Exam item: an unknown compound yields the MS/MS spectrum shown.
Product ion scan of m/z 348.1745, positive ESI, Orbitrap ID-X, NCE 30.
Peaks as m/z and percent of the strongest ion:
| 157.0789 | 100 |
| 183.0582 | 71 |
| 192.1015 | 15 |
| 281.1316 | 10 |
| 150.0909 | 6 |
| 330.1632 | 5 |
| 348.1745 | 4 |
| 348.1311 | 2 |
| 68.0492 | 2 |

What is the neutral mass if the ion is [M+H]+? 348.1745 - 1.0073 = 347.1672 Da.
26 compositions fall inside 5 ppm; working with C18H25N3O2S (+1.4 ppm; RDBE 8).
Fragments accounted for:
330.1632 C18H24N3OS+, loss of water (H2O)
281.1316 C14H21N2O2S+, loss of C4H5N
192.1015 C11H14NO2+, loss of C7H12N2S
183.0582 C8H11N2OS+, loss of C10H15NO
157.0789 C7H13N2S+, loss of C11H13NO2
150.0909 C9H12NO+, loss of C9H14N2OS
Confirmed: c1sc(NC(=O)CC2(n3cccc3)CCOCC2)nc1C(C)(C)C (C18H25N3O2S).
